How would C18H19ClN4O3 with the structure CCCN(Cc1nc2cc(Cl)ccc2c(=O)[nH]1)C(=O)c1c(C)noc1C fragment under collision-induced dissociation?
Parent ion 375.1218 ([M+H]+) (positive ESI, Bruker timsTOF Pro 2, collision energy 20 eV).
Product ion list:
strong (>30%): 124.040 [C6H6NO2+] 375.122 [C18H20ClN4O3+]
medium (5-30%): 82.028 [C4H4NO+] 252.089 [C12H15ClN3O+] 278.070 [C13H13ClN3O2+]
weak (<5%): 357.112 [C18H18ClN4O2+]
CCS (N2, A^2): 187.0
